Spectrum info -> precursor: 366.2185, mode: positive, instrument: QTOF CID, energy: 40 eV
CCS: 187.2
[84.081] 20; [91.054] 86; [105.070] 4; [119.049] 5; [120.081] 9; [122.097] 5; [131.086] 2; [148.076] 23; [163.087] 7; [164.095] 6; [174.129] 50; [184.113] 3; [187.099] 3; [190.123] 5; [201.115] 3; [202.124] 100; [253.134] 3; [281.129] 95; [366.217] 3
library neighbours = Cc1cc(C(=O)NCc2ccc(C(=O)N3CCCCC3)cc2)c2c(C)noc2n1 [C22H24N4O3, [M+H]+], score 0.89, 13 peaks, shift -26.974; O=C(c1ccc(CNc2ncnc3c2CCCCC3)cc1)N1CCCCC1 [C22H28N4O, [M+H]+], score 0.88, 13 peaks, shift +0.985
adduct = [M+H]+
neutral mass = 365.2103
formula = C22H27N3O2
fragments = 281.129 C17H17N2O2+, 202.124 C13H16NO+, 174.129 C12H16N+, 163.087 C9H11N2O+, 148.076 C9H10NO+, 120.081 C8H10N+, 91.054 C7H7+, 84.081 C5H10N+
neutral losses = C5H11N (piperidine) to 281.129
smiles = N(C)(C)c1cccc(C(=O)NCc2ccc(C(=O)N3CCCCC3)cc2)c1
